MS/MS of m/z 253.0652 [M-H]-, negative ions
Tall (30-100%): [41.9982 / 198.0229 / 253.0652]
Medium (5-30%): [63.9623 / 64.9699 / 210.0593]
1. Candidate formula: C11H14N2O3S
2. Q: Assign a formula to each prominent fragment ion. 210.0593 C10H12NO2S-; 198.0229 C8H8NO3S-; 41.9982 CNO-
3. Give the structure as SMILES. Cc1ccc(S(=O)(=O)NC2CC2)cc1C(N)=O
4. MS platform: Orbitrap ID-X
5. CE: NCE 20
